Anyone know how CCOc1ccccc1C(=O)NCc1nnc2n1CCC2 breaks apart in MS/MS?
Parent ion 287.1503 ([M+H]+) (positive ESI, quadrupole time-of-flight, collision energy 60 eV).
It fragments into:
(65.0390, 20) C5H5+
(77.0388, 29) C6H5+
(91.0547, 12) C7H7+
(93.0342, 52) C6H5O+
(93.0705, 6) C7H9+
(103.0547, 23) C8H7+
(110.0721, 7) C5H8N3+
(121.0293, 100) C7H5O2+
(121.0653, 3) C8H9O+
(122.0718, 4) C6H8N3+
(131.0498, 21) C9H7O+
(137.0826, 5) C6H9N4+
